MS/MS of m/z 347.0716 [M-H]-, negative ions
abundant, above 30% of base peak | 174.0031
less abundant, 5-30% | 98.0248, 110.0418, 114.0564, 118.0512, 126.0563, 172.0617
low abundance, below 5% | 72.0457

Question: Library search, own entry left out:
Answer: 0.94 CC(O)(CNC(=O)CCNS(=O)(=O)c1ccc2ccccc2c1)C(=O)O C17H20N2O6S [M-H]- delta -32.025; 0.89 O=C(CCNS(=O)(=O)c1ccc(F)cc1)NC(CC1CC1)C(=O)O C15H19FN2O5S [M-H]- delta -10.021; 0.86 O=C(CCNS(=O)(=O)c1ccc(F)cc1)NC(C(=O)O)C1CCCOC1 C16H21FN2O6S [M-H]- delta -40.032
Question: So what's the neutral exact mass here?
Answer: 348.0791
Question: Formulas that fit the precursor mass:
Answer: C13H17FN2O6S (-0.7 ppm), C14H21O6PS (-2.2 ppm), C14H13FN6O2S (-4.6 ppm), C10H17N6O4PS (+5.5 ppm), C17H17O6P (+7.5 ppm); 113 CHNOPSFCl formulas within 10 ppm
Question: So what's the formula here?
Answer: C13H17FN2O6S
Question: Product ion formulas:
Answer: 174.0031 C6H5FNO2S-, 126.0563 C6H8NO2-, 118.0512 C4H8NO3-
Question: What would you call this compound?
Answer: 3-[3-(4-fluorobenzenesulfonamido)propanamido]-2-hydroxy-2-methylpropanoic acid
Question: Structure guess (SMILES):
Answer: N(CC(C)(O)C(=O)O)C(=O)CCNS(=O)(=O)c1ccc(F)cc1
Question: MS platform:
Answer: Bruker timsTOF Pro 2
Question: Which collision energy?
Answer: 40 eV
Question: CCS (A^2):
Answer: 169.6
